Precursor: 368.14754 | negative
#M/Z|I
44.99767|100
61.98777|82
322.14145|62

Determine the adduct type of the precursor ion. [M+HCOO]-
Q: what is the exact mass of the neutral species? 323.1495
Which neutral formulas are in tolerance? C16H17N7O (-0.4 ppm), C13H26NO6P (-1.4 ppm), C10H22ClF4N5 (-2.0 ppm), C11H17F4N7 (+3.7 ppm); 18 CHNOPSFCl formulas within 5 ppm
Molecular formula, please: C16H17N7O
Which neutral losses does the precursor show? CH2O2 (formic acid from the adduct) to 322.14145
Translate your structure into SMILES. O=C(NCc1nnc2ccc(N3CCCC3)nn12)c1ccncc1
Which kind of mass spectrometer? Orbitrap ID-X
Energy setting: NCE 15%
